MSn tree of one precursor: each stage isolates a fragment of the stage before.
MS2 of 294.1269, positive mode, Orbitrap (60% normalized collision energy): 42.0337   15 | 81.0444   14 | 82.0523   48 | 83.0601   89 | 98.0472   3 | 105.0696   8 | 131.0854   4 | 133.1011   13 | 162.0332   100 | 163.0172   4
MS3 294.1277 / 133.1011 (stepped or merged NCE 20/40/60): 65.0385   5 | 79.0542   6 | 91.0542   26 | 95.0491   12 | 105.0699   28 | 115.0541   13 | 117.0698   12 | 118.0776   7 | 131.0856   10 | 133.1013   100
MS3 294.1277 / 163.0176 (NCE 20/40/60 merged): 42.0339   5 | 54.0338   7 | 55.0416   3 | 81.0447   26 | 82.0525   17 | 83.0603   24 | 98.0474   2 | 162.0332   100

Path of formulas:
C14H20N3O2S+, minus C4H7N3O2S gives C10H13+
1. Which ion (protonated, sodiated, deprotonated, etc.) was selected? [M+H]+
2. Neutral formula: C14H19N3O2S
3. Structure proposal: CC(NS(=O)(=O)c1cn(C)cn1)c1cc(C)cc(C)c1
